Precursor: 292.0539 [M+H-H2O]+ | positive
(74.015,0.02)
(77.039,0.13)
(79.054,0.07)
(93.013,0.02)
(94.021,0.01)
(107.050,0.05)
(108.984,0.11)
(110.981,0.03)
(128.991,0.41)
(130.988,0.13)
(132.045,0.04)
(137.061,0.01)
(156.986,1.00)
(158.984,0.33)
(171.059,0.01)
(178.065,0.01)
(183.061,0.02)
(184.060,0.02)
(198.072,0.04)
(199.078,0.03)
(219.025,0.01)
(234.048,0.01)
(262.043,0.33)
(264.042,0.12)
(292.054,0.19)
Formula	C15H13ClFNO3
Smiles	COc1ccc(NC(=O)c2cccc(Cl)c2F)cc1CO
Instrument	Bruker timsTOF Pro 2
Collision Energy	stepped 20/40/60 eV
Ccs	163.2
